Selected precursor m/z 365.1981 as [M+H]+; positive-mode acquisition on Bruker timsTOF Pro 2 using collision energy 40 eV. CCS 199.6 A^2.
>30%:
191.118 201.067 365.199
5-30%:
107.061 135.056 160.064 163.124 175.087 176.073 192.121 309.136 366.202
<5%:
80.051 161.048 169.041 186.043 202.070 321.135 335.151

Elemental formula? C21H24N4O2. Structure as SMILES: n1c(OC)ccc2cc(NC(=O)c3cnn(CC(C)C)c3C3CC3)ccc12.
